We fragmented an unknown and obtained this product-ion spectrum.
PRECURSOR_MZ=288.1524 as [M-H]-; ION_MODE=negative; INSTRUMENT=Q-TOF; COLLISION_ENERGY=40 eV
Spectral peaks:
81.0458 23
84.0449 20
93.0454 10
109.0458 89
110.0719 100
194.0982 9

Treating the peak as [M-H]- leaves a neutral of 288.1524 + 1.0073 = 289.1597 Da.
Mass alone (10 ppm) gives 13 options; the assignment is C16H20FN3O, error +2.2 ppm, RDBE 8.
What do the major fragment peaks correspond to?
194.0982 C11H13FNO-, loss of C5H6N2
110.0719 C5H8N3-, loss of C11H11FO
109.0458 C7H6F-, loss of C9H13N3O
93.0454 C5H5N2-, loss of C11H14FNO
84.0449 C4H6NO-, loss of C12H13FN2
81.0458 C4H5N2-, loss of C12H14FNO
Structural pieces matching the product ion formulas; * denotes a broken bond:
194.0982 *NC(=O)CC(C)Cc1cccc(F)c1
110.0719 *NCc1nc(C)c[nH]1
109.0458 *Cc1cccc(F)c1
93.0454 *Cc1nc(C)c[nH]1
The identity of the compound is Cc1c[nH]c(CNC(=O)CC(C)Cc2cccc(F)c2)n1, formula C16H20FN3O.
